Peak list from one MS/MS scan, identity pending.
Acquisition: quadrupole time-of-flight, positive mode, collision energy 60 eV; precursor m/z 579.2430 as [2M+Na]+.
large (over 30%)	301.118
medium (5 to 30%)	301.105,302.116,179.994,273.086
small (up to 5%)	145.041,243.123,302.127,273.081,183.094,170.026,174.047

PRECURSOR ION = C28H36N4NaO8+
FORMULA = C14H18N2O4
RDBE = 7
SMILES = CCOc1ncccc1C(=O)N1CCCC(C(=O)O)C1
